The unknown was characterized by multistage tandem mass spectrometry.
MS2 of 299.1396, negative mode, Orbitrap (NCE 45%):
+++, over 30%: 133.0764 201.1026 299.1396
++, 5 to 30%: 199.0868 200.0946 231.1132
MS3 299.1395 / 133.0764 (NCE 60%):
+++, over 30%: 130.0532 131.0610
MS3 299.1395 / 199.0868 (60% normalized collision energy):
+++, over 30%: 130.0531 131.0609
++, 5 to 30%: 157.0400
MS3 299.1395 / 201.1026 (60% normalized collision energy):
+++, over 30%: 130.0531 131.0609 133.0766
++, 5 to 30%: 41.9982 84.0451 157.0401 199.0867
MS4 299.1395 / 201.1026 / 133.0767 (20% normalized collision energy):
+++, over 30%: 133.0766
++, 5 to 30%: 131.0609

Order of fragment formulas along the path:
C17H19N2O3-, minus C9H10O3 gives C8H9N2-
C17H19N2O3-, minus C5H8O2 gives C12H11N2O-
C17H19N2O3-, minus C5H6O2 gives C12H13N2O-, minus C4H4O gives C8H9N2-
Adduct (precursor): [M-H]-. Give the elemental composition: C17H20N2O3. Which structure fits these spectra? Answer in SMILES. O=C(Nc1ccc2c(c1)N(C(=O)C1CCCO1)CC2)C1CC1.
